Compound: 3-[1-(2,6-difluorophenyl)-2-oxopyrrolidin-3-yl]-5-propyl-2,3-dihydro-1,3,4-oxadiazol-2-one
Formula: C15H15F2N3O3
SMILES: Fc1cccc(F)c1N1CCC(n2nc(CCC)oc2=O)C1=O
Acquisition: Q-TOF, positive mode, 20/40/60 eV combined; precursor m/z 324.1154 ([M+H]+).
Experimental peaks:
Intense (over 30%):
142.047 [C7H6F2N+], 324.115 [C15H16F2N3O3+]
Moderate (5 to 30%):
95.030 [C6H4F+], 140.031 [C7H4F2N+], 184.081, 211.068, 213.083, 280.126 [C14H16F2N3O+]
Faint (up to 5%):
75.023 [C6H3+], 102.034, 122.041, 129.039 [C6H5F2N+], 167.054 [C9H7F2N+], 183.073, 253.114
CCS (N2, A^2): 169.0
